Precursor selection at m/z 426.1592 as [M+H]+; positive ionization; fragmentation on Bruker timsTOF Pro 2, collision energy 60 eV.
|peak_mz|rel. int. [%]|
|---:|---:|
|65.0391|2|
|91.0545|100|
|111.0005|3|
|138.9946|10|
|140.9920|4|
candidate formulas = C23H24ClN3O3 (+3.1 ppm), C19H28ClF3NO2P (+4.9 ppm), C13H27F4N5O2S2 (-5.4 ppm), C19H25F5NO2P (-5.6 ppm), C15H29FN5O2PS2 (+8.2 ppm); 174 CHNOPSFCl formulas within 10 ppm
formula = C23H24ClN3O3
fragments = 138.9946 C7H4ClO+; 111.0005 C6H4Cl+; 91.0545 C7H7+
smiles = O=C1CC(C(=O)N2CCN(C(=O)c3ccccc3Cl)CC2)CN1Cc1ccccc1
